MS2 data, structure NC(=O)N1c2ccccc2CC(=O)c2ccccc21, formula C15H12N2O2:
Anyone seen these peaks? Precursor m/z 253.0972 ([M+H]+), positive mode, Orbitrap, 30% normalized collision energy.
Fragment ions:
180.0809  33 = C13H10N+
182.0965  10 = C13H12N+
208.0758  100 = C14H10NO+
210.0915  27 = C14H12NO+
236.0708  40 = C15H10NO2+
